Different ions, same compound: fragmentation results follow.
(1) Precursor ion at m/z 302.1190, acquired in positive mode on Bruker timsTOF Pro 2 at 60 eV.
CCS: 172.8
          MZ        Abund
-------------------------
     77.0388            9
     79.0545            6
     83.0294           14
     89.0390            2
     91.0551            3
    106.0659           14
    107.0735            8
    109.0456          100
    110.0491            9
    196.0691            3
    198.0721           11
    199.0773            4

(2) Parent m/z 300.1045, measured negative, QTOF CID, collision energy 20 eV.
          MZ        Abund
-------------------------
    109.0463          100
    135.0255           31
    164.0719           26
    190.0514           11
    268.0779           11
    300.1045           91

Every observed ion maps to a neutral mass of 301.1117 from 302.1190 as [M+H]+, 301.1118 from 300.1045 as [M-H]-.
Formula: C17H16FNO3
Fragments: from the [M+H]+ precursor, 198.0721 C13H9FN+; 109.0456 C7H6F+; 79.0545 C6H7+; 77.0388 C6H5+
Smiles: COC(=O)c1ccc(C)c(NC(=O)Cc2ccc(F)cc2)c1
Name: methyl 3-[2-(4-fluorophenyl)acetamido]-4-methylbenzoate
